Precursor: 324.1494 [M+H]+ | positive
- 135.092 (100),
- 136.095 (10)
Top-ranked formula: C14H21N5O2S
Which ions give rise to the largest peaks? 135.092 C8H11N2+
Seeing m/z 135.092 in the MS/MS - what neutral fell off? C6H11N3O2S
Number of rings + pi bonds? 7
Groups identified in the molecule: sulfonamide, imidazole
Proposed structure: CC(C)n1cnc(S(=O)(=O)NCc2cn3c(n2)CCCC3)c1
Name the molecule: N-({5H,6H,7H,8H-imidazo[1,2-a]pyridin-2-yl}methyl)-1-(propan-2-yl)-1H-imidazole-4-sulfonamide
Which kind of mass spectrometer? Bruker timsTOF Pro 2
Which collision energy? 40 eV
Collision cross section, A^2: 177.5
